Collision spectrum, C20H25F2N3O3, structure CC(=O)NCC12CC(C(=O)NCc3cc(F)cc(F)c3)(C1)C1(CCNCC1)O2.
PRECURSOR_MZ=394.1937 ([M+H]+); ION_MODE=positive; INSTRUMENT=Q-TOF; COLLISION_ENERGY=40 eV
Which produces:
91.055 [18%]; 108.081 [11%]; 117.071 [28%]; 119.086 [61%]; 120.084 [10%]; 127.036 [33%]; 134.097 [36%]; 135.088 [9%]; 136.113 [15%]; 145.065 [18%]; 146.097 [56%]; 148.113 [19%]; 162.092 [100%]; 174.093 [90%]; 176.108 [9%]; 180.103 [23%]; 191.119 [13%]; 205.135 [19%]; 288.121 [60%]; 305.147 [9%]
Collision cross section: 196.1
